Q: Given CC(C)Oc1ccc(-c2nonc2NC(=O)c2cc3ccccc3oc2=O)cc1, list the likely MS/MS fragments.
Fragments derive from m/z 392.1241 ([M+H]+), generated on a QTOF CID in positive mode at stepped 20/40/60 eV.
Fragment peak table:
SHORT [below 5%]	89.039 [C7H5+] / 145.030 [C9H5O2+] / 172.040 [C10H6NO2+] / 191.035 / 392.126 [C21H18N3O5+]
MEDIUM [5-30%]	101.039 [C8H5+] / 362.127
TALL [above 30% of base peak]	173.024 [C10H5O3+]
